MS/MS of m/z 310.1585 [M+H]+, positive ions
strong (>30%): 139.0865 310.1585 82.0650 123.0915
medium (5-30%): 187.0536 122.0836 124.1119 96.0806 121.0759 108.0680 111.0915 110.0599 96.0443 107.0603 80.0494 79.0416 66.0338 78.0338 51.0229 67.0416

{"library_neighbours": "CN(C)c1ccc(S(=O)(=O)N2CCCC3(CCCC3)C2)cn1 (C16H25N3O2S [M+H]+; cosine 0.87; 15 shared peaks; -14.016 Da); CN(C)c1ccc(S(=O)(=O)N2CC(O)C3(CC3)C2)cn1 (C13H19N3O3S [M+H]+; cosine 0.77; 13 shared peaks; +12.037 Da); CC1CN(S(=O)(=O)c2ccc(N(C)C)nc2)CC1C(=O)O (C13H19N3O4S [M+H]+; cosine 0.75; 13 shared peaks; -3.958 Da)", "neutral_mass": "309.1511", "candidate_formulas": "C15H23N3O2S (+0.4 ppm), C14H25ClFNO3 (+1.7 ppm), C10H24ClN7S (+3.2 ppm); 13 CHNOPSFCl formulas within 5 ppm", "formula": "C15H23N3O2S", "smiles": "CN(C)c1ccc(S(=O)(=O)N2CCCC2C2CCC2)cn1", "name": "5-[(2-cyclobutylpyrrolidin-1-yl)sulfonyl]-N,N-dimethylpyridin-2-amine", "instrument": "Orbitrap ID-X, MSn scans merged into one pseudo-MS2", "collision_energy": "NCE 20/40/45/60 merged"}
